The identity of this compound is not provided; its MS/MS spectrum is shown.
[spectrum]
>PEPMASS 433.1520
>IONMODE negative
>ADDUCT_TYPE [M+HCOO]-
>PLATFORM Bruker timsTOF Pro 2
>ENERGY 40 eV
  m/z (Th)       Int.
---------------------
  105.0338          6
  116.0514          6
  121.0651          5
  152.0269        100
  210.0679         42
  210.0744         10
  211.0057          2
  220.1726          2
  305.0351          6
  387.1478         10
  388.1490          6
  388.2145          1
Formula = C21H25ClN2O3
Smiles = COC(C(=O)NCC(c1ccc(Cl)cc1)N1CCOCC1)c1ccccc1
Name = N-[2-(4-chlorophenyl)-2-(morpholin-4-yl)ethyl]-2-methoxy-2-phenylacetamide
